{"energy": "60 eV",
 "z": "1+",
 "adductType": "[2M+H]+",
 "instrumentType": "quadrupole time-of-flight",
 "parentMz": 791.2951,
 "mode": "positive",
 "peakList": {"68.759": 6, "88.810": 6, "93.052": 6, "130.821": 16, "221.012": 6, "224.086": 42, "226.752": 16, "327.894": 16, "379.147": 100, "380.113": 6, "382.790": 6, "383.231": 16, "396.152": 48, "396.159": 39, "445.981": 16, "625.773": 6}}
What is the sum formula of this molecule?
C22H19F2N3O2
Candidate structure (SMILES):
Fc1cc(F)ccc1CN1CCCC(NC(=O)c2nccc3ccccc23)C1=O
